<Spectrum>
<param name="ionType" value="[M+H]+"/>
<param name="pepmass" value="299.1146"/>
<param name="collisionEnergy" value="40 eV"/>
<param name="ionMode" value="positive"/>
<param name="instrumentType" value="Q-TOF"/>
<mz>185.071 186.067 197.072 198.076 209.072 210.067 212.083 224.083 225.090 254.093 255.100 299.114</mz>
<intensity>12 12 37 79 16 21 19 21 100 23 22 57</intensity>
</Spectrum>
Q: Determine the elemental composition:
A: C15H14N4O3
Q: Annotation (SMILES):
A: NC(=O)C1COCCN1c1ncnc2c1oc1ccccc12
